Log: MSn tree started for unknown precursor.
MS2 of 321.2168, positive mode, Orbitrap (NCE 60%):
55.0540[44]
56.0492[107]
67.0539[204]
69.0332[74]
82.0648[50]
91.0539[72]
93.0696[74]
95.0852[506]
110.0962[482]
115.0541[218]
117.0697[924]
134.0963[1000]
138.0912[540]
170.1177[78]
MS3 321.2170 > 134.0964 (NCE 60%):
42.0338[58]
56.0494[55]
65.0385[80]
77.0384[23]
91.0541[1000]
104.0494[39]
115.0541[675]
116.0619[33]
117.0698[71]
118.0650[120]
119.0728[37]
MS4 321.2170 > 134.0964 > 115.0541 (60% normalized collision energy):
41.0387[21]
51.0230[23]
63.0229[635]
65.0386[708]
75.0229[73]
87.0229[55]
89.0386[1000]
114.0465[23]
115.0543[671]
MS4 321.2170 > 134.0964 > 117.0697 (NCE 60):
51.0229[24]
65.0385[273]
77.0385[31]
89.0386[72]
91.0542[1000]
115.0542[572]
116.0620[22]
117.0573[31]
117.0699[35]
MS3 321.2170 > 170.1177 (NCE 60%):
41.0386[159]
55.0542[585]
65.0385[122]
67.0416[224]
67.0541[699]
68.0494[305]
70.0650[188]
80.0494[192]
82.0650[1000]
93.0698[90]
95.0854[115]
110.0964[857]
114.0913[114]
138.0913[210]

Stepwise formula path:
C18H29N2O3+ -(C9H17NO3)-> C9H12N+ -(H5N)-> C9H7+
C18H29N2O3+ -(C9H17NO3)-> C9H12N+ -(H3N)-> C9H9+
C18H29N2O3+ -(C9H13NO)-> C9H16NO2+
Adduct	[M+H]+
Formula	C18H28N2O3
Smiles	COC(C1CCCN1)C(C)C(=O)NC(C)C(O)c1ccccc1
Name	Dap-NE
